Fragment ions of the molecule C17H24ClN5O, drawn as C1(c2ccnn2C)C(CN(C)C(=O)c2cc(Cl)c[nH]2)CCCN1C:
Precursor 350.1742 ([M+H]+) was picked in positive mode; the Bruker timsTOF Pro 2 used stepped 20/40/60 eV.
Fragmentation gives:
over 30%	192.150, 110.097, 350.175, 127.990
5 to 30%	95.062, 319.133, 135.092, 171.032
